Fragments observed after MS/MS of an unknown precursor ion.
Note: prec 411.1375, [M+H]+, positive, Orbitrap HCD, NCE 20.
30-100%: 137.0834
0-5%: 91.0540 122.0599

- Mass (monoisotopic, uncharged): 410.1300
- Identify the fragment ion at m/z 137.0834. C8H11NO+
- Write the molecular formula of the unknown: C22H22N2O4S
- Equivalents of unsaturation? 13
- Functional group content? amide, methoxy, aniline nitrogen, sulfonamide, benzene ring
- Canonical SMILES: COc1ccccc1N(C)S(=O)(=O)c1ccc(C(=O)NCc2ccccc2)cc1
